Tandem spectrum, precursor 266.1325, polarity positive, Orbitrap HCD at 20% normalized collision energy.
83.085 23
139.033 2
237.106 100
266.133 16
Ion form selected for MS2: [M+H]+
Calculate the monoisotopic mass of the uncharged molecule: 265.1249
Give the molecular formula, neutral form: C13H19N3OS
Key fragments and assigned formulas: 237.106 C12H17N2OS+, 83.085 C6H11+
What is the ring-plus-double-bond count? 6
Q: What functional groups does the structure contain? amide; secondary amine; thiazole
What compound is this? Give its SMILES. CC1(C(=O)Nc2nc3c(s2)CNCC3)CCCC1
